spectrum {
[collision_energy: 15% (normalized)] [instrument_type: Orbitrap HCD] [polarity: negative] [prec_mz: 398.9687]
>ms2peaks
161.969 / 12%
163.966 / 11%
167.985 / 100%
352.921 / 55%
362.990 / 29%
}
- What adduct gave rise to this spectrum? [M+Cl]-
- Which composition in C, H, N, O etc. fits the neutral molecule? C14H9Cl2F3N2O2
